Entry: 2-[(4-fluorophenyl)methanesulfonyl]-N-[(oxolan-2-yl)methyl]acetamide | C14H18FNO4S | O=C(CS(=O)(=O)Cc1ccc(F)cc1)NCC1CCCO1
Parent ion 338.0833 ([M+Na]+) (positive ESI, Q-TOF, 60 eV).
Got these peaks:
mz:83.030 ab:42
mz:94.052 ab:7
mz:109.043 ab:16
mz:109.046 ab:100
mz:143.059 ab:6
mz:218.052 ab:15
